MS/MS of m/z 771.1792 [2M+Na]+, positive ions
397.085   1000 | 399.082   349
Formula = C18H16ClFN4O2
Instrument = Bruker timsTOF Pro 2
Collision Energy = 60 eV
Ccs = 244.5
